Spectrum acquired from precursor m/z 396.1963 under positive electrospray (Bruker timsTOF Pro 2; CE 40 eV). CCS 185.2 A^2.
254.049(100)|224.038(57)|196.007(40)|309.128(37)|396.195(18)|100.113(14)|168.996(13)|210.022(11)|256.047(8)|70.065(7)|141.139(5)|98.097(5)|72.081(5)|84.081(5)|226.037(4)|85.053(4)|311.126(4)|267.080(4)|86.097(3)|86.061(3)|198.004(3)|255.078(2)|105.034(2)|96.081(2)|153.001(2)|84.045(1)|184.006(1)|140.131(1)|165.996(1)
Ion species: [M+H]+
Which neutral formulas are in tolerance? C19H29N3O4S (+2.9 ppm), C16H30F5NO2S (-6.9 ppm), C15H31ClN5O3P (+9.4 ppm); 75 CHNOPSFCl formulas within 10 ppm
Assigned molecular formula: C19H29N3O4S
The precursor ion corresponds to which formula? C19H30N3O4S+
Fragment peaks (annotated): 254.049 C11H12NO4S+; 224.038 C10H10NO3S+; 196.007 C8H6NO3S+
Neutral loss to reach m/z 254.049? C8H18N2
Structure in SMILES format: CCC1CN(C)CCCN1S(=O)(=O)c1ccccc1C(=O)N1CCOCC1
